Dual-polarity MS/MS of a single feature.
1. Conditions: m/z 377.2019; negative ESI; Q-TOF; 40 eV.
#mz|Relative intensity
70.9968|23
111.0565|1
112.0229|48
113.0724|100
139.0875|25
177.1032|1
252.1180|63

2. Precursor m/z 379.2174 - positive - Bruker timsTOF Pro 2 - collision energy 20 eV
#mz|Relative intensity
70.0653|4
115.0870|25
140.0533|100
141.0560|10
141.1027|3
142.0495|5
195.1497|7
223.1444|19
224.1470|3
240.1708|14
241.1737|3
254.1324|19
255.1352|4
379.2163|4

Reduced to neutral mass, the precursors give 378.2092 from 377.2019 as [M-H]-, 378.2101 from 379.2174 as [M+H]+.
Candidate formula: C19H30N4O2S
Fragment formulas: from the [M+H]+ precursor, 254.1324 C12H20N3OS+; 240.1708 C12H22N3O2+; 223.1444 C12H19N2O2+; 140.0533 C7H10NS+; 115.0870 C5H11N2O+
Structure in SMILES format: Cc1nc(C)c(C(C)NC(=O)C2CCCN2C(=O)NC2CCCCC2)s1
What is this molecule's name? N1-cyclohexyl-N2-[1-(2,4-dimethyl-1,3-thiazol-5-yl)ethyl]pyrrolidine-1,2-dicarboxamide
